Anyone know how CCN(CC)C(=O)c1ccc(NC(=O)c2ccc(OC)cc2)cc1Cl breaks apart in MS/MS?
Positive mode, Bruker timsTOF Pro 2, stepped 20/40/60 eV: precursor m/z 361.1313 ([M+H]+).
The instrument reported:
72.045,"0.04"
77.039,"0.13"
92.026,"0.05"
100.076,"0.04"
107.050,"0.10"
135.045,"1.00"
288.042,"0.05"
361.132,"0.56"
